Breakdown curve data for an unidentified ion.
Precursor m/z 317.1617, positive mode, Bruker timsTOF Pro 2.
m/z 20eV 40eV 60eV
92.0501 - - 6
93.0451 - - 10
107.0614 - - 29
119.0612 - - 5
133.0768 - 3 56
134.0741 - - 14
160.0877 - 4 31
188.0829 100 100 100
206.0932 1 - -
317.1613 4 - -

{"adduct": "[M+H]+", "fragments": "188.0829 C10H10N3O+, 160.0877 C9H10N3+", "formula": "C16H20N4O3", "smiles": "Cc1cc(C)n2nc(C)c(C(=O)N3CCC(C)(C(=O)O)C3)c2n1"}
